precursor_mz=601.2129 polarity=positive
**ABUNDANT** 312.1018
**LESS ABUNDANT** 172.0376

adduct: [2M+Na]+
formula: C16H16FNO3
precursor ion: C32H32F2N2NaO6+
smiles: c1(CCOC(=O)c2c(C)cc(C)[nH]c2=O)ccccc1F
instrument: Bruker timsTOF Pro 2
collision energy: 20/40/60 eV combined
ccs: 238.8
